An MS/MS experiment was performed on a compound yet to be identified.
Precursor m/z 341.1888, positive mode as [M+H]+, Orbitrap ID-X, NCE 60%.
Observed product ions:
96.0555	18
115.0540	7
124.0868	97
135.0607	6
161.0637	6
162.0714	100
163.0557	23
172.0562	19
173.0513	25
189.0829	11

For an [M+H]+ ion, the uncharged species has mass 341.1888 - 1.0073 = 340.1815 Da.
There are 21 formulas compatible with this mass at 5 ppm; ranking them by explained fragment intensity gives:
C18H21FN6 +1.0 ppm, 93%
C11H29N6O2PS +1.4 ppm, 89%
C15H22F2N6O -2.3 ppm, 86%
C17H26ClFN4 -4.3 ppm, 82%
C17H28N2O3S -1.6 ppm, 54%
m/z 135.0607 is explained by C18H21FN6 as C9H8F+; no subformula of C11H29N6O2PS matches it.
Since C18H21FN6 explains more fragment intensity than any rival, it was chosen (+1.0 ppm, RDBE 11).
Diagnostic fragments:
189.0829 C11H10FN2+, loss of C7H12N4
173.0513 C10H6FN2+, loss of C8H16N4
172.0562 C11H7FN+, loss of C7H15N5
162.0714 C10H9FN+, loss of C8H13N5
135.0607 C9H8F+, loss of C9H14N6
124.0868 C6H10N3+, loss of C12H12FN3
96.0555 C4H6N3+, loss of C14H16FN3
Substructure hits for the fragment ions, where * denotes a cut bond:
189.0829 *Cc1[nH]cnc1C(*)c1ccc(F)cc1
173.0513 *c1[nH]cnc1C(*)c1ccc(F)cc1
124.0868 *Cc1nn(CC)nc1C
Hence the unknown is CCn1nc(C)c(CN2CCc3[nH]cnc3C2c2ccc(F)cc2)n1, corresponding to C18H21FN6.
